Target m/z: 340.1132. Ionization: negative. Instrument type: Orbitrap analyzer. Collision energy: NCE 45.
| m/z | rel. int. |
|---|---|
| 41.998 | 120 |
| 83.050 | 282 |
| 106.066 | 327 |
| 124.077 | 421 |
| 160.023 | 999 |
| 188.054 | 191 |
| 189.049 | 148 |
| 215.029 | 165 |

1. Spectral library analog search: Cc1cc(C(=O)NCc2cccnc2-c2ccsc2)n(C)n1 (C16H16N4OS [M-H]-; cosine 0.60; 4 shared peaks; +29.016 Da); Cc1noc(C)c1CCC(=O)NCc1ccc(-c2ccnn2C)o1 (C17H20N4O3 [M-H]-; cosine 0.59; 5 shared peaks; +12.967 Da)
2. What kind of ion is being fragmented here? [M-H]-
3. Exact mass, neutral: 341.1198
4. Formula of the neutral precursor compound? C18H19N3O2S
5. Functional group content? amide; pyridine; thiophene
6. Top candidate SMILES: Cc1noc(C)c1CCC(=O)NCc1cccnc1-c1cccs1
